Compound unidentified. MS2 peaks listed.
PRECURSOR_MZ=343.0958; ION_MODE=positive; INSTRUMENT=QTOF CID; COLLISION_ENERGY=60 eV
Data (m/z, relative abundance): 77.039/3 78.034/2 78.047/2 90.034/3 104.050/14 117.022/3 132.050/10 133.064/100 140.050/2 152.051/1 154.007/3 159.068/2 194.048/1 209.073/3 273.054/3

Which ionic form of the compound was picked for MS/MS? [M+H]+
Calculate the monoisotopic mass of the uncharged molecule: 342.0884
Molecular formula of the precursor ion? C17H16ClN4O2+
What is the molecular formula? C17H15ClN4O2
DBE: 12
SMILES: CC1CN(C(=O)c2ccc3c(c2)nnn3C)c2cc(Cl)ccc2O1
Give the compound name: 6-chloro-2-methyl-4-(1-methyl-1H-1,2,3-benzotriazole-5-carbonyl)-3,4-dihydro-2H-1,4-benzoxazine
